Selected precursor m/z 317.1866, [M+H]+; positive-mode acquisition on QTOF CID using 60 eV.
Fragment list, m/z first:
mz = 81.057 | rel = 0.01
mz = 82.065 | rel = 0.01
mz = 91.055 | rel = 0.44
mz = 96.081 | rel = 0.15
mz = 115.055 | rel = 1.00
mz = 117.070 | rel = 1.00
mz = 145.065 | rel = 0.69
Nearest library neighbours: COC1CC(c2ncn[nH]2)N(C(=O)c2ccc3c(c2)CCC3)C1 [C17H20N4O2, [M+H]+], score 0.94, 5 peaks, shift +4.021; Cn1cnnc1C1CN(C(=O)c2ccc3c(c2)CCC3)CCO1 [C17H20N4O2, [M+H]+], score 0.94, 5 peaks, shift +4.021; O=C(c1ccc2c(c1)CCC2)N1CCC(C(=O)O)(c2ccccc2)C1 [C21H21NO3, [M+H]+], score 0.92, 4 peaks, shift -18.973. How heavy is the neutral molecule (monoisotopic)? 316.1787. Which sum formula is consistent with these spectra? C18H24N2O3. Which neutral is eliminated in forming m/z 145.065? C8H16N2O2. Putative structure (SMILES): CNC(=O)CC1(O)CCCN(C(=O)c2ccc3c(c2)CCC3)C1.
